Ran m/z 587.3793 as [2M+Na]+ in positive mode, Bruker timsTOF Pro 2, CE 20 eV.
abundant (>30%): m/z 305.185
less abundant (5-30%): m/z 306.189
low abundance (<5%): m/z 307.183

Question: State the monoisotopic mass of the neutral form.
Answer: 282.1943
Question: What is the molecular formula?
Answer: C15H26N2O3
